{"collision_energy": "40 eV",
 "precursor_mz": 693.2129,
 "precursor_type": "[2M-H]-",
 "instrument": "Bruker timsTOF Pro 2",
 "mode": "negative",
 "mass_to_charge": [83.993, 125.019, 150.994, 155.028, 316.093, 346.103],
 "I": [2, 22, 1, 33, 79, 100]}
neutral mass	347.1104
formula	C17H18FN3O2S
fragments	346.103 C17H17FN3O2S-, 316.093 C16H15FN3OS-
groups	urea; benzene ring; thiazole; aryl fluoride
smiles	O=C(NCC1(c2cccc(F)c2)CC1)Nc1nc2c(s1)COCC2
